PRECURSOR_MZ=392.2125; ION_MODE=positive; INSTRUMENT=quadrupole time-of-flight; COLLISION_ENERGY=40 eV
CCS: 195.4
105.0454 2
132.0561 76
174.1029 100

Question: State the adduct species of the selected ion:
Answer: [M+H]+
Question: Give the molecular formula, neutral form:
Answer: C19H29N5O2S
Question: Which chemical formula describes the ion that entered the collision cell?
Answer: C19H30N5O2S+
Question: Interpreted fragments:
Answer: 174.1029 C10H12N3+; 132.0561 C7H6N3+
Question: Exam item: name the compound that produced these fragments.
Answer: 4-(1-{[1-(propan-2-yl)-1H-pyrazolo[3,4-b]pyridin-5-yl]methyl}piperidin-4-yl)-1lambda6-thiomorpholine-1,1-dione
Question: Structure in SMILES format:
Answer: CC(C)n1ncc2cc(CN3CCC(N4CCS(=O)(=O)CC4)CC3)cnc21
